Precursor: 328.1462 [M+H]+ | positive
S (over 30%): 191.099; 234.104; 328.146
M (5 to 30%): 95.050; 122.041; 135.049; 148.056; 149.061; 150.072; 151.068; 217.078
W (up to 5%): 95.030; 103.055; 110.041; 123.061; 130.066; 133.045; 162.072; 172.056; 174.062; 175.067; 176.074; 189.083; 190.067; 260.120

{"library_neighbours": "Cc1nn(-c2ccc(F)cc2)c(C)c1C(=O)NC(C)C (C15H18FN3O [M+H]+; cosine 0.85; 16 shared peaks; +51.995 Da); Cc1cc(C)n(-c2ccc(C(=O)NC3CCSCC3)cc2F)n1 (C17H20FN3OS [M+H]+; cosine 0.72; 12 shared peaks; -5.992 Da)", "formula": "C18H18FN3O2", "fragments": "260.120 C14H15FN3O+; 234.104 C12H13FN3O+; 217.078 C12H10FN2O+; 191.099 C11H12FN2+; 189.083 C11H10FN2+; 176.074 C10H9FN2+; 175.067 C10H8FN2+; 95.030 C6H4F+", "groups": "amide; benzene ring; furan; pyrazole; aryl fluoride", "smiles": "Cc1nn(-c2ccc(F)cc2)c(C)c1C(=O)NC(C)c1ccco1", "instrument": "Bruker timsTOF Pro 2", "collision_energy": "stepped 20/40/60 eV", "ccs": "182.5"}
